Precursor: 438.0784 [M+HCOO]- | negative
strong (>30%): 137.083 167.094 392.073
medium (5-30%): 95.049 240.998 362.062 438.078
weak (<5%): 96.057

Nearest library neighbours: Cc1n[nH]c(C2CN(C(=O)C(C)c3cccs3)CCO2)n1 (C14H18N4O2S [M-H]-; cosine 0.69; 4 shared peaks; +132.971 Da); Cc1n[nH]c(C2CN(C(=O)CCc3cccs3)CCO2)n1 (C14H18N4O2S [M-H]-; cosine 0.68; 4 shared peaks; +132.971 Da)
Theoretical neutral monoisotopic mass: 393.0800
Best-fit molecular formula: C16H20BrN5O2
Formula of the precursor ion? C17H21BrN5O4-
Which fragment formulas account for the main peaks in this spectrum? 392.073 C16H19BrN5O2-, 362.062 C15H17BrN5O-, 240.998 C9H10BrN2O-, 167.094 C7H11N4O-, 137.083 C6H9N4-
Compound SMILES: Cc1cc(CNC(=O)NCc2nnc3n2CCOCC3)ccc1Br
Instrument: Bruker timsTOF Pro 2
Collision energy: stepped 20/40/60 eV
CCS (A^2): 192.4
